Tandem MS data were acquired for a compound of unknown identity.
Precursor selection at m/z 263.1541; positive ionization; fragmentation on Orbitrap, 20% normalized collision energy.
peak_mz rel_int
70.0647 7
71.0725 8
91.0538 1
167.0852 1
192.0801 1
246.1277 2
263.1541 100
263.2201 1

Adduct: [M+H]+
Formula: C18H18N2
Smiles: N#CC(c1ccccc1)(c1ccccc1)C1CCNC1
